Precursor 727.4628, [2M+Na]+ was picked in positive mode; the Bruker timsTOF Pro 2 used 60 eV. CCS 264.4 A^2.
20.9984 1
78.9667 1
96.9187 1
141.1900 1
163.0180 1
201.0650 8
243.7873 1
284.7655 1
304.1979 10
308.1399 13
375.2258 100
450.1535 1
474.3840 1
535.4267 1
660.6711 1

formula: C19H32N2O4
precursor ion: C38H64N4NaO8+
fragments: 375.2258 C19H32N2NaO4+
smiles: N1(C(=O)C2CCC(NC(=O)C(C)(C)C)CC2)CCOC2(CCOC2)C1
name: N-(4-{2,6-dioxa-9-azaspiro[4.5]decane-9-carbonyl}cyclohexyl)-2,2-dimethylpropanamide
